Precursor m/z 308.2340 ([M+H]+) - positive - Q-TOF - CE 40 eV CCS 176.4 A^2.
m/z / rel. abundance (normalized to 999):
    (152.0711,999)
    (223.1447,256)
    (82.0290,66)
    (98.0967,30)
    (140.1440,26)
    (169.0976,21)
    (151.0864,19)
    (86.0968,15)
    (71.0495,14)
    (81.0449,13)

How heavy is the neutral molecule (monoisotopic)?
307.2260
Which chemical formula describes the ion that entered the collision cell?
C17H30N3O2+
Neutral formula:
C17H29N3O2
Notes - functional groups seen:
amide; tertiary amine; piperidine
Structural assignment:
Cc1noc(C(C)C)c1C(=O)NCC(C)CN1CCCCC1
